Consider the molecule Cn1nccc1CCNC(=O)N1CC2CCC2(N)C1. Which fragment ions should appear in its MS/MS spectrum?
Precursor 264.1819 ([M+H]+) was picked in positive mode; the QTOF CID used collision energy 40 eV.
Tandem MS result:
77.040:11 79.055:17 80.050:3 81.058:6 82.066:5 85.041:13 94.066:12 96.082:30 97.041:73 109.077:100 111.093:2 126.103:4 139.088:6 152.083:13
CCS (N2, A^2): 154.9
